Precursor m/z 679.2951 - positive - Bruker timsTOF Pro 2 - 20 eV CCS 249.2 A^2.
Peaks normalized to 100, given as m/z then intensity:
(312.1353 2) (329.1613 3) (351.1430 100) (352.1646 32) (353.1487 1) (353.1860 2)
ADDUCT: [2M+Na]+
FORMULA: C17H20N4O3
FRAGMENTS: 351.1430 C17H20N4NaO3+
